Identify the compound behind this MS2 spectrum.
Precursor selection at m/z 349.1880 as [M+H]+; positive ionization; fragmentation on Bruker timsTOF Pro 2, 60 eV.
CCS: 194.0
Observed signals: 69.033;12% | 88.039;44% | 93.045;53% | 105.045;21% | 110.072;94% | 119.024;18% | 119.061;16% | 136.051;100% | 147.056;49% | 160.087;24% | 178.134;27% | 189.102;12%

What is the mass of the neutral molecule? 348.1798
What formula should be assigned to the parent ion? C17H25N4O4+
Assign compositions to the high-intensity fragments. 147.056 C8H7N2O+, 136.051 C6H6N3O+, 110.072 C5H8N3+, 93.045 C5H5N2+, 88.039 C3H6NO2+
How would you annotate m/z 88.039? C3H6NO2+
Single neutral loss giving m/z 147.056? C9H18N2O3
What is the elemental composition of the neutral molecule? C17H24N4O4
Hydrogen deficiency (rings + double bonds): 8
Which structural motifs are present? amide, methoxy, carbamate, pyridine
Structure, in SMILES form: COC(=O)NC(CC(C)C)C(=O)Nc1ccc(NC(=O)C2CC2)nc1
Structure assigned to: methyl N-{1-[(6-cyclopropaneamidopyridin-3-yl)carbamoyl]-3-methylbutyl}carbamate
